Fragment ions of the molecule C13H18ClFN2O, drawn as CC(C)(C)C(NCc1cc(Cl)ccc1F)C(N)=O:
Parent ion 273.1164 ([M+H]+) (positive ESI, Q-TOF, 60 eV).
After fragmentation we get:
m/e;Relative;assignment
83.029;87;
107.030;323;C7H4F+
108.037;212;C7H5F+
116.991;104;
143.006;999;C7H5ClF+
